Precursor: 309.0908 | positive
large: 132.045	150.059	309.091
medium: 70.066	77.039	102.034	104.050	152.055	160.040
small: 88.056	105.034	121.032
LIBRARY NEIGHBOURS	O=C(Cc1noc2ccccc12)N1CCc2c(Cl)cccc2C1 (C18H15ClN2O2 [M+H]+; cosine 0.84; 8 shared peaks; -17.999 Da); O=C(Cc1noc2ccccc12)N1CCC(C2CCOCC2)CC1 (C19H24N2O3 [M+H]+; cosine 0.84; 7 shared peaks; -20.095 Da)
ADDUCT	[M+H]+
FORMULA	C14H16N2O4S
DIAGNOSTIC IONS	77.039 = phenyl; 70.066 = pyrrolinium (proline/pyrrolidine immonium)
SMILES	CS(=O)(=O)C1CCN(C(=O)Cc2noc3ccccc23)C1
INSTRUMENT	Bruker timsTOF Pro 2
COLLISION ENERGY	20/40/60 eV combined
CCS	167.9
